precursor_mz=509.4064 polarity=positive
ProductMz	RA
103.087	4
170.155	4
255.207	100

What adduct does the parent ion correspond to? [2M+H]+. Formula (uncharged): C14H26N2O2. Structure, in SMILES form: CC(C)NC(=O)NC1CCC2(CCOCC2)CC1. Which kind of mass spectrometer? Bruker timsTOF Pro 2. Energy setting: 40 eV. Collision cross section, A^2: 246.7.
